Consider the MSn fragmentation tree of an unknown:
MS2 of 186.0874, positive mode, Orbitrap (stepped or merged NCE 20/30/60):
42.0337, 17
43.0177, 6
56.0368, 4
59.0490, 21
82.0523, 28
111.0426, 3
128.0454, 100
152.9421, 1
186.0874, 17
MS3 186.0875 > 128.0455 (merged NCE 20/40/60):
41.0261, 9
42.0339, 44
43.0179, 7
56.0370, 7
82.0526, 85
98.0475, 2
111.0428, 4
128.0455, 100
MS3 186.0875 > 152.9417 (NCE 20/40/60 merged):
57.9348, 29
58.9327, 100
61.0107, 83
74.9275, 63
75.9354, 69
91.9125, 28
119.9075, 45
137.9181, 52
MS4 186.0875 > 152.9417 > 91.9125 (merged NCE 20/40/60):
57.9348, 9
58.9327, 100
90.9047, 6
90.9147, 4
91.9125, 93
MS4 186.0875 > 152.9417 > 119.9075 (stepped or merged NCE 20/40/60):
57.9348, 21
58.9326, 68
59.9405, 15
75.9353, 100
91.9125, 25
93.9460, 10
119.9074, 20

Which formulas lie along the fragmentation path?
C7H12N3O3+ -(C3H6O)-> C4H6N3O2+
Ion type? [M+H]+
State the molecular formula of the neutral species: C7H11N3O3
Which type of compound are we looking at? Imidazoles
Canonical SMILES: Cc1ncc([N+](=O)[O-])n1CC(C)O
Exam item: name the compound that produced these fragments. Secnidazole
